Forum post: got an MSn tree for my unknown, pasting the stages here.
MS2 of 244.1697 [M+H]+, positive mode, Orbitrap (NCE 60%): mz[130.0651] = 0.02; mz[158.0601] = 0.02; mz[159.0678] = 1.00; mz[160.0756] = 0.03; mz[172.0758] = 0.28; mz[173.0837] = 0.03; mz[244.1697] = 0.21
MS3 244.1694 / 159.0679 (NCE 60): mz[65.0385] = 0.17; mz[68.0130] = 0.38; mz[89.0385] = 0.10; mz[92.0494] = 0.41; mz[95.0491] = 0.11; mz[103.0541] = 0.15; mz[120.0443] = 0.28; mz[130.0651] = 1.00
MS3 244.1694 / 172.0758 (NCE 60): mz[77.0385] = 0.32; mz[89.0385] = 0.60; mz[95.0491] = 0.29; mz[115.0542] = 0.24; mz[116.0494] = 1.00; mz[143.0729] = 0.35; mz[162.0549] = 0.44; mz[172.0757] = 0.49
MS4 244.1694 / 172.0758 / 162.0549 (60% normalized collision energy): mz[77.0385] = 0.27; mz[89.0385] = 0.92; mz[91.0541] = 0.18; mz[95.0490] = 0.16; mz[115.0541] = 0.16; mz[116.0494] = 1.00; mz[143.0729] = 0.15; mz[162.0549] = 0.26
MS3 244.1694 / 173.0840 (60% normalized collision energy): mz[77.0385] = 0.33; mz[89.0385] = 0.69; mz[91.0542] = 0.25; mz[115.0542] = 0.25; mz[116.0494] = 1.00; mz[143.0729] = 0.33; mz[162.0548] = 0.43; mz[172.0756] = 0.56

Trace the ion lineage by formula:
C16H22NO+, minus C6H13 gives C10H9NO+
C16H22NO+, minus C5H12 gives C11H10NO+
C16H22NO+, minus C5H11 gives C11H11NO+
Question: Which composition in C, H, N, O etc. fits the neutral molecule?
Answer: C16H21NO
Question: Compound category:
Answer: Organoheterocyclic compounds > Quinolines and derivatives
Question: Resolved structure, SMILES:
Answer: c12ccccc1[nH]c(CCCCCCC)cc2=O
Question: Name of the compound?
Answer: 2-heptylquinolin-4(1H)-one
Question: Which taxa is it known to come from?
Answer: Ruta graveolens, Pseudomonas aeruginosa
